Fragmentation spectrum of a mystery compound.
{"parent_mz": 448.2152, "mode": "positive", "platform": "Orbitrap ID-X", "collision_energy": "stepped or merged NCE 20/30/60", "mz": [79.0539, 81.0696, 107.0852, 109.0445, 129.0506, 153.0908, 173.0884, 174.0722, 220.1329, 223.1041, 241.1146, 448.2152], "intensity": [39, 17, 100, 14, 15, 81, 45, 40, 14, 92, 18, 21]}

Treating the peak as [M+H]+ leaves a neutral of 448.2152 - 1.0073 = 447.2079 Da.
Within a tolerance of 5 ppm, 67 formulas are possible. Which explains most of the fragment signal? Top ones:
C22H27F2N5O3 -0.6 ppm, 100%
C16H28F2N9O2P +1.7 ppm, 100%
C23H31FN3O3P -1.8 ppm, 97%
C21H31F2NO7 +2.4 ppm, 91%
Tie-break: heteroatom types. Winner C22H27F2N5O3 (-0.6 ppm, RDBE 11); runner-up C16H28F2N9O2P needs more element kinds.
Observed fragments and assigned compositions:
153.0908 C9H13O2+, loss of C13H15F2N5O
109.0445 C7H6F+, loss of C15H22FN5O3
107.0852 C8H11+, loss of C14H17F2N5O3
81.0696 C6H9+, loss of C16H19F2N5O3
79.0539 C6H7+, loss of C16H21F2N5O3
Substructure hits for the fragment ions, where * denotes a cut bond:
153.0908 *C12CCC(C(=O)O)(CC1)CC2
107.0852 *C12CCC(*)(CC1)CC2
Assigned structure CC(F)(F)c1ccc(Cn2cc(CCNC(=O)C34CCC(C(=O)O)(CC3)CC4)nn2)nc1; molecular formula C22H27F2N5O3.
